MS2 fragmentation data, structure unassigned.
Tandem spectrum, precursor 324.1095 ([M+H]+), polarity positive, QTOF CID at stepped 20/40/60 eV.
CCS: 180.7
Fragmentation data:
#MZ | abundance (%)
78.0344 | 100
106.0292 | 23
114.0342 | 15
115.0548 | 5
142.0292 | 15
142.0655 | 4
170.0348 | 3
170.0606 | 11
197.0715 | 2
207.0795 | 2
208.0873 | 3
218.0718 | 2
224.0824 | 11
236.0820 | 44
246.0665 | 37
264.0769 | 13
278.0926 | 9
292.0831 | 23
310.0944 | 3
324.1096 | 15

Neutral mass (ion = [M+H]+): 324.1095 - 1.0073 = 323.1022 Da.
We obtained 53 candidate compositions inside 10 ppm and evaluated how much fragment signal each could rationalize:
C8H15ClFN9O2 +0.3 ppm, 94%
C16H13N5O3 +1.2 ppm, 100%
C13H14FN5O4 -2.3 ppm, 95%
C11H14ClN9O +3.8 ppm, 86%
C10H14N9O2P +4.4 ppm, 100%
Tie-break: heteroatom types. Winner C16H13N5O3 (+1.2 ppm, RDBE 13); runner-up C10H14N9O2P needs more element kinds.
Major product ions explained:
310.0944 C15H12N5O3+, loss of CH2
292.0831 C15H10N5O2+, loss of methanol (CH4O)
106.0292 C6H4NO+, loss of C10H10N4O2
78.0344 C5H4N+, loss of C11H10N4O3
Bond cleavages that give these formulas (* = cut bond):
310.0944 *OC(=O)c1cn(-c2cccc(NC(=O)c3ccccn3)c2)nn1
292.0831 *C(=O)c1cn(-c2cccc(NC(=O)c3ccccn3)c2)nn1
106.0292 *C(=O)c1ccccn1
78.0344 *c1ccccn1
It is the C16H13N5O3 compound drawn as O=C(Nc1cccc(-n2cc(C(=O)OC)nn2)c1)c1ccccn1.
